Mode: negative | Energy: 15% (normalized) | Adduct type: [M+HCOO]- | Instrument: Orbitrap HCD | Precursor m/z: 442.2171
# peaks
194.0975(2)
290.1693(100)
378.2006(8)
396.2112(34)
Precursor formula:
C24H32N3O3S-
MolecularFormula:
C23H31N3OS
Functional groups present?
alcohol; tertiary amine; benzene ring
Tentative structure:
CN(C)C1CCCCC1NC(=S)NC(c1ccccc1)C(O)c1ccccc1
